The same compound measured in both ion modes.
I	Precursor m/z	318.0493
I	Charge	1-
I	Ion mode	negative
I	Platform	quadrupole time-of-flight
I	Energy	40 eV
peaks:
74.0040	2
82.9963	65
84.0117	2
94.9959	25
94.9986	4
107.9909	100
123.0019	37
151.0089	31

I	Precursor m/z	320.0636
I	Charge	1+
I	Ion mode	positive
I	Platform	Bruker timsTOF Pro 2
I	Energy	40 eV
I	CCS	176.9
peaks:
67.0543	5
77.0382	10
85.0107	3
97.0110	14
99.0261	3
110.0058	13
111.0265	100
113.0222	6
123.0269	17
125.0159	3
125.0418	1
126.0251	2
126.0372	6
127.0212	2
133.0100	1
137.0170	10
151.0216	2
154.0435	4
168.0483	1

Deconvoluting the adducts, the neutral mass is 319.0566 from 318.0493 as [M-H]-; 319.0563 from 320.0636 as [M+H]+.
formula: C13H13N5OS2
fragments: from the [M-H]- precursor, 151.0089 C5H3N4S-, 94.9959 C5H3S-, 82.9963 C4H3S-
smiles: O=C(Cn1nnc(-c2cccs2)n1)NCCc1cccs1
name: 2-[5-(thiophen-2-yl)-2H-1,2,3,4-tetrazol-2-yl]-N-[2-(thiophen-2-yl)ethyl]acetamide
